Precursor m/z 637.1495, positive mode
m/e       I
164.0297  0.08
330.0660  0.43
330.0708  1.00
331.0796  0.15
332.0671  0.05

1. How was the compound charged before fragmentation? [2M+Na]+
2. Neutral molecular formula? C14H14FN3O2S
3. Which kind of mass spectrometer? Bruker timsTOF Pro 2
4. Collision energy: 40 eV
5. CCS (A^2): 234.2
